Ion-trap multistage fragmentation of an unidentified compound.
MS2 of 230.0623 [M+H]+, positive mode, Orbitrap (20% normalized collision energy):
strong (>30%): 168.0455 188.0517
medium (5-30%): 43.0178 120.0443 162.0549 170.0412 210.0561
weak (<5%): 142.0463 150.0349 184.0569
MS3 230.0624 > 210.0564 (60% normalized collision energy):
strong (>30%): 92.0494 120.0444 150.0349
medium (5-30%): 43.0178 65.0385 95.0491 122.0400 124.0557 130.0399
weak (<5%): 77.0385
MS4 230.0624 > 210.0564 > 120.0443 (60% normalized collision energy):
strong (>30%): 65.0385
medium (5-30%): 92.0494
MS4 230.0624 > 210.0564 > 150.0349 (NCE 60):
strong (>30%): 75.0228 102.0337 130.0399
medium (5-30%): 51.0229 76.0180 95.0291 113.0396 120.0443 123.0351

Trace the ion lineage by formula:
C10H10F2NO3+ -(FH)-> C10H9FNO3+ -(C3H3FO2)-> C7H6NO+
C10H10F2NO3+ -(FH)-> C10H9FNO3+ -(C2H4O2)-> C8H5FNO+
Formula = C10H9F2NO3
Smiles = CC(=O)Nc1ccccc1C(F)(F)C(=O)O
